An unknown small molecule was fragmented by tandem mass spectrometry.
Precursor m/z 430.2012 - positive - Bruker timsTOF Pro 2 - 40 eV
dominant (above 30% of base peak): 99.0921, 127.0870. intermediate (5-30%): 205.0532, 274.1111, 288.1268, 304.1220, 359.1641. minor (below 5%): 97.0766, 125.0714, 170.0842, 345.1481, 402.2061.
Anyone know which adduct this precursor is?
[M+H]+
Neutral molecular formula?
C22H28ClN5O2
Structure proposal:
CN1CCN(CC(=O)N2Cc3cnn(-c4ccccc4Cl)c3CC(C)(C)C2)CC1=O
